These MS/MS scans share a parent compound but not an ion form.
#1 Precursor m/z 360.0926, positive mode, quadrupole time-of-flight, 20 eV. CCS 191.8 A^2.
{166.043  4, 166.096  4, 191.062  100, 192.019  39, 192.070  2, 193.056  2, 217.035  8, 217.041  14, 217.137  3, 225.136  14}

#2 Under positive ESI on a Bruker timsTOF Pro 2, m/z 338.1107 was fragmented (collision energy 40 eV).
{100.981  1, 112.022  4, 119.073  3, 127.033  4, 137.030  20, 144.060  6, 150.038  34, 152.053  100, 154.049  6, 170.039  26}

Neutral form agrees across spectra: 337.1034 from 360.0926 as [M+Na]+; 337.1034 from 338.1107 as [M+H]+.
Anyone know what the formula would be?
C14H19N5OS2
Assign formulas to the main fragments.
from the [M+H]+ precursor, 170.039 C6H8N3OS+; 152.053 C8H10NS+; 150.038 C8H8NS+; 144.060 C5H10N3S+; 137.030 C7H7NS+
Putative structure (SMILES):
CCCc1nnc(NC(=O)NC(c2ncc(C)s2)C2CC2)s1
